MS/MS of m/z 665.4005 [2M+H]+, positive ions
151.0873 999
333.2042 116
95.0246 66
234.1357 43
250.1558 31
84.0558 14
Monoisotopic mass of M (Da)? 332.1961
Which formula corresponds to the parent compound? C16H24N6O2
Enter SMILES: COC1CC(c2nncn2C)N(C(=O)c2cnn(CC(C)C)c2)C1
Instrument: Bruker timsTOF Pro 2
Energy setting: 60 eV
Collision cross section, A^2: 253.8
